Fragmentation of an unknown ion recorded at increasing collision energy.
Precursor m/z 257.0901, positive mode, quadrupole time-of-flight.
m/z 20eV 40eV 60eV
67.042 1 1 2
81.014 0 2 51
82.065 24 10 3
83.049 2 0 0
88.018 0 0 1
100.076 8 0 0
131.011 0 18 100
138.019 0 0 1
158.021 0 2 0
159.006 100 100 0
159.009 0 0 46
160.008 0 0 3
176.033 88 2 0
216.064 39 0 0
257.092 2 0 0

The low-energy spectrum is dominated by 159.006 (C7H2F3O+), the high-energy spectrum by 131.011 (C6H2F3+).
Adduct	[M+H]+
Formula	C12H11F3N2O
Smiles	c1(F)cc(C(=O)NC(CC)CC#N)c(F)cc1F
